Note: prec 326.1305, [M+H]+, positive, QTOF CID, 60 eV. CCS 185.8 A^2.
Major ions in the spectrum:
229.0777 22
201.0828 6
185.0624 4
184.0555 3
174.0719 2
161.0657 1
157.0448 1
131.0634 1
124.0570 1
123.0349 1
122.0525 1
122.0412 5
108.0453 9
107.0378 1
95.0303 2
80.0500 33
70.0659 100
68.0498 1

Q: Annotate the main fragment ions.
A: 229.0777 C13H10FN2O+; 80.0500 C5H6N+; 70.0659 C4H8N+
Q: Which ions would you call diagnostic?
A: 70.0659 = pyrrolinium (proline/pyrrolidine immonium)
Q: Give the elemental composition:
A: C18H16FN3O2
Q: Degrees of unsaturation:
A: 12
Q: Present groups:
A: amide, secondary amine, benzene ring, pyrrolidine, aryl fluoride
Q: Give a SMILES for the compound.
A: O=C(Nc1ccc2nc(-c3ccc(F)cc3)oc2c1)C1CCCN1
